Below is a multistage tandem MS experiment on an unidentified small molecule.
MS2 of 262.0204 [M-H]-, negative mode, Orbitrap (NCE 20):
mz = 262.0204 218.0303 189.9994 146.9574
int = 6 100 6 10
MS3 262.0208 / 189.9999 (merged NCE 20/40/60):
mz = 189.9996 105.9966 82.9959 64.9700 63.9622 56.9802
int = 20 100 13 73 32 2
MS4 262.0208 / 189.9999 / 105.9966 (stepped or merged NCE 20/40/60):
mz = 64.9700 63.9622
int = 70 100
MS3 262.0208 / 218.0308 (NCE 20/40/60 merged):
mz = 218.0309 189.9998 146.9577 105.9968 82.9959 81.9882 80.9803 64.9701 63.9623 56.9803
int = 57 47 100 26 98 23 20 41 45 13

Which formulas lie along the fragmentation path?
C9H12NO4S2-, minus C3H4O2 gives C6H8NO2S2-, minus C4H4S gives C2H4NO2S-
C9H12NO4S2-, minus CO2 gives C8H12NO2S2-
FORMULA: C9H13NO4S2
SMILES: CCN(CC)S(=O)(=O)c1csc(C(=O)O)c1
